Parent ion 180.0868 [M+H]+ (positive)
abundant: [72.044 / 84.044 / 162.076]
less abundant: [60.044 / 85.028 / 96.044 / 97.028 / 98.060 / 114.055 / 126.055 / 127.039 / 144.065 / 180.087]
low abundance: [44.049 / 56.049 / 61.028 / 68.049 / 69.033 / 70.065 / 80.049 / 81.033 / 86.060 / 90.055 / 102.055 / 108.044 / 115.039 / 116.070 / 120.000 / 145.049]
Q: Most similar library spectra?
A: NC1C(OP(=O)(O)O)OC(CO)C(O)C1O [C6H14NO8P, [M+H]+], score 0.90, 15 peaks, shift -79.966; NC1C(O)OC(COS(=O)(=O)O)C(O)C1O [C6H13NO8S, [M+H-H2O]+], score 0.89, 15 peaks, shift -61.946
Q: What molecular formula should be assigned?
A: C6H13NO5
Q: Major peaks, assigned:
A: 162.076 C6H12NO4+; 144.065 C6H10NO3+; 126.055 C6H8NO2+; 98.060 C5H8NO+; 85.028 C4H5O2+; 84.044 C4H6NO+; 72.044 C3H6NO+; 60.044 C2H6NO+
Q: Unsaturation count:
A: 1
Q: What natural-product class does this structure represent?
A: Carbohydrates > Aminosugars and aminoglycosides > Aminosugars
Q: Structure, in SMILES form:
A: NC(C=O)C(O)C(O)C(O)CO
Q: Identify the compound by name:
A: 2-Amino-2-deoxymannose
Q: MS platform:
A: Orbitrap ID-X
Q: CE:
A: 20% (normalized)
